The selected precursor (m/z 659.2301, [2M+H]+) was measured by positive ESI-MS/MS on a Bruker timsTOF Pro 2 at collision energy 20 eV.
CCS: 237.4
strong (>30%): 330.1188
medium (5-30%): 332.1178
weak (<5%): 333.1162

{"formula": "C16H16FN5S", "precursor_ion": "C32H33F2N10S2+"}
